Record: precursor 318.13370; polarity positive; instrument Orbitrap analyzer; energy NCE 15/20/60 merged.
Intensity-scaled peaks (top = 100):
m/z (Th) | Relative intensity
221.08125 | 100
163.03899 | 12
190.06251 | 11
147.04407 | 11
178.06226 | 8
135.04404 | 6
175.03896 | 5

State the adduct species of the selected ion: [M+H]+. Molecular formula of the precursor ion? C17H20NO5+. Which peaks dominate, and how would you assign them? 221.08125 C12H13O4+, 190.06251 C11H10O3+, 178.06226 C10H10O3+, 163.03899 C9H7O3+, 147.04407 C9H7O2+. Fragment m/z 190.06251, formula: C11H10O3+. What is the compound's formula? C17H19NO5. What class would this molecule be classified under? Cinnamic acids and derivatives. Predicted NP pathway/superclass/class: Alkaloids / Lysine alkaloids. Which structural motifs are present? amide, imide, methoxy, benzene ring. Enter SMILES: COc1cc(C=CC(=O)N2CCC=CC2=O)cc(OC)c1OC. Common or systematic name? Piperlongumine.
